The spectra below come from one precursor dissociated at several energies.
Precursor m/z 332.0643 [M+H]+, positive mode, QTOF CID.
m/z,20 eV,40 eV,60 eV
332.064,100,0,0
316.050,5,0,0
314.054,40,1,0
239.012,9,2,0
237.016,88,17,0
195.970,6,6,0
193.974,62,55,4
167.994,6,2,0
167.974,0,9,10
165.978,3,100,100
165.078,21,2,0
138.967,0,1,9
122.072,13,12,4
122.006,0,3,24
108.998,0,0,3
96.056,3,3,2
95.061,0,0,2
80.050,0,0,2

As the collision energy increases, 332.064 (C14H14N5OS2+) gives way to 165.978 (C7H4NS2+) as the dominant ion.
{"formula": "C14H13N5OS2", "name": "N-{2-[(pyrimidin-2-yl)amino]ethyl}-2-(thiophen-2-yl)-1,3-thiazole-5-carboxamide", "smiles": "O=C(NCCNc1ncccn1)c1cnc(-c2cccs2)s1"}
